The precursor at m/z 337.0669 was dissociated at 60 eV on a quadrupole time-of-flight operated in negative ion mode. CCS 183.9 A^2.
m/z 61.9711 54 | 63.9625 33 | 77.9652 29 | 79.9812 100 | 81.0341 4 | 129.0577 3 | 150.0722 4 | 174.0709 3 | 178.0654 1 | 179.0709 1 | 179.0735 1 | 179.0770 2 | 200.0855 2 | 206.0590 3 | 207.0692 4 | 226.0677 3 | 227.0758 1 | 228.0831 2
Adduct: [M-H]-
Formula: C15H15FN2O4S
Smiles: Cc1oc(S(N)(=O)=O)cc1C(=O)Nc1ccc(C2CC2)c(F)c1
